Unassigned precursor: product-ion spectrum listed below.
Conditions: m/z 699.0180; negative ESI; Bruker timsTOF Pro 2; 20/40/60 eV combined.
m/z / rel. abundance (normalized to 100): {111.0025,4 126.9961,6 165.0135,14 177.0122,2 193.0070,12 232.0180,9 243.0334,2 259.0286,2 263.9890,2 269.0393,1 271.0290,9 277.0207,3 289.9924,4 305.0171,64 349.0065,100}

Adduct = [2M-H]-
Formula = C15H11ClN2O4S
Smiles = O=C(NCc1nc(C(=O)O)cs1)C1=Cc2cc(Cl)ccc2OC1
Name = 2-{[(6-chloro-2H-chromen-3-yl)formamido]methyl}-1,3-thiazole-4-carboxylic acid
